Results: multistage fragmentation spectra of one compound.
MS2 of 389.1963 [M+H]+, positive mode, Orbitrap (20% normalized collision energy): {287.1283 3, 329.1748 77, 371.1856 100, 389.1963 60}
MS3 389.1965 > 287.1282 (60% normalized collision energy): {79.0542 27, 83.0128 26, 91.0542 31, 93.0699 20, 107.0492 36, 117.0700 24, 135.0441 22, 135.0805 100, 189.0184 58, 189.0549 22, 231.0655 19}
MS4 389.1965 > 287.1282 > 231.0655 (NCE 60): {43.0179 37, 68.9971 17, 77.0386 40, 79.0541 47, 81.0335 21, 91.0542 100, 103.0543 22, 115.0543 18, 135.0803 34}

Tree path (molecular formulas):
C22H29O6+ -(C5H10O2)-> C17H19O4+ -(C4H8)-> C13H11O4+
Elemental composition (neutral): C22H28O6
Any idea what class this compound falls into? Organoheterocyclic compounds > Benzopyrans > 1-benzopyrans
Compound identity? Isoapetalic acid
Molecular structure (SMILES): CCCC(CC(=O)O)c1c2c(c(O)c3c1OC(C)C(C)C3=O)C=CC(C)(C)O2
